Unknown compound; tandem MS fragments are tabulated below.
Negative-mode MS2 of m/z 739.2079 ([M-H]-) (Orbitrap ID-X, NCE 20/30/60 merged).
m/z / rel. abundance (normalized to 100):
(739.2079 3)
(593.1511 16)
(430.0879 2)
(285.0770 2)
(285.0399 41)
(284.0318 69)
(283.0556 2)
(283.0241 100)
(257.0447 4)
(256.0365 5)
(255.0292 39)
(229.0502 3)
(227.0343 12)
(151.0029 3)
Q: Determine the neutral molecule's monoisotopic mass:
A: 740.2164
Q: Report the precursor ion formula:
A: C33H39O19-
Q: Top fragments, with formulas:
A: 593.1511 C27H29O15-, 285.0399 C15H9O6-, 284.0318 C15H8O6-, 283.0241 C15H7O6-, 257.0447 C14H9O5-, 256.0365 C14H8O5-, 255.0292 C14H7O5-, 151.0029 C7H3O4-
Q: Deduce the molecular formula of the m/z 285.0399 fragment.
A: C15H9O6-
Q: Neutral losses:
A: C6H10O4 (an anhydro-deoxyhexose) to 593.1511
Q: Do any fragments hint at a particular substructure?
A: 151.0029 = flavonoid A-ring RDA ion (1,3A-)
Q: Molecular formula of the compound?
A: C33H40O19
Q: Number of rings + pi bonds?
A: 14
Q: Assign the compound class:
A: Phenylpropanoids and polyketides > Flavonoids
Q: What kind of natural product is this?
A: Shikimates and Phenylpropanoids > Flavonoids
Q: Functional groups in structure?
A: phenol, alcohol, glycoside, benzene ring
Q: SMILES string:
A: C1(O)C(O)C(COC2OC(C)C(O)C(O)C2O)OC(Oc2c(-c3ccc(O)cc3)oc3cc(OC4OC(C)C(O)C(O)C4O)cc(O)c3c2=O)C1O
Q: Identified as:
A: Robinin
Q: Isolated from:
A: Melilotus officinalis, Phaseolus vulgaris, among others
